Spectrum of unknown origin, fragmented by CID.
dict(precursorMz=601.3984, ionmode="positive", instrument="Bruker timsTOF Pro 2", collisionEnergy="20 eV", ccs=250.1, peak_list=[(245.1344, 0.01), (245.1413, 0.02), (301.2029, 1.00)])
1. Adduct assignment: [2M+H]+
2. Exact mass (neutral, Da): 300.1950
3. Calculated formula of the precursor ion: C34H49N8O2+
4. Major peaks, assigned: 301.2029 C17H25N4O+
5. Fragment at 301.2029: C17H25N4O+
6. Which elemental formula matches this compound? C17H24N4O
7. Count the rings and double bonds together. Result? 8
8. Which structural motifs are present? urea, benzene ring, pyrazole
9. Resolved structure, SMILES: Cc1ccccc1CN(C)C(=O)Nc1cnn(C(C)(C)C)c1
10. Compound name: 3-(1-tert-butyl-1H-pyrazol-4-yl)-1-methyl-1-[(2-methylphenyl)methyl]urea
